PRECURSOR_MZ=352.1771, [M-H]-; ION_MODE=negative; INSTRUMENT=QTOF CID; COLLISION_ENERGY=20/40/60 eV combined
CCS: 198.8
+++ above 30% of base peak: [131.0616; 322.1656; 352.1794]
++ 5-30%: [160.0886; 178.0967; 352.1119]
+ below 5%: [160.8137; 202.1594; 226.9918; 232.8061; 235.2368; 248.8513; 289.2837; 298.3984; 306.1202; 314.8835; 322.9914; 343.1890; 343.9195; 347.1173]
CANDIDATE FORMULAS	C15H28FNO7 (-1.7 ppm), C19H23N5O2 (-2.3 ppm), C16H24FN5O3 (-5.5 ppm); 32 CHNOPSFCl formulas within 10 ppm
FORMULA	C19H23N5O2
FRAGMENTS	322.1656 C18H20N5O-, 178.0967 C9H12N3O-, 160.0886 C9H10N3-, 131.0616 C8H7N2-
GROUPS	amide; benzene ring; imidazole; pyrazole
SMILES	Cc1ccc2[nH]c(CNC(=O)C3CCCOC3c3ccnn3C)nc2c1
